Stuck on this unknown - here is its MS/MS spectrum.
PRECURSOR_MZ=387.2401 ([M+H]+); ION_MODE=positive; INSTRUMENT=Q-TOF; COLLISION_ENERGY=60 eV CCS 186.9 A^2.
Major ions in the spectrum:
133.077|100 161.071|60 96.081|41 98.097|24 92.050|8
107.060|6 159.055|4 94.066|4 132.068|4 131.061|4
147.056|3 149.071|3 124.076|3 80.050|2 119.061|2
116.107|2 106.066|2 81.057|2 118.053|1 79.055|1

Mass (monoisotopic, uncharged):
386.2318
What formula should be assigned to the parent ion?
C21H31N4O3+
What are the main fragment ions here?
161.071 C9H9N2O+, 133.077 C8H9N2+, 98.097 C6H12N+, 96.081 C6H10N+, 92.050 C6H6N+
Composition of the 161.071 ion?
C9H9N2O+
Loss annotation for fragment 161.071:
C12H22N2O2
MolecularFormula:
C21H30N4O3
Double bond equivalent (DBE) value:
9
What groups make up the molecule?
amide; lactam; tertiary amine; benzene ring; piperidine; pyrrolidine
Assigned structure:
O=C1CN(C(=O)CN2CCC(OCCN3CCCC3)CC2)c2ccccc2N1
Compound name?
4-(2-{4-[2-(pyrrolidin-1-yl)ethoxy]piperidin-1-yl}acetyl)-1,2,3,4-tetrahydroquinoxalin-2-one
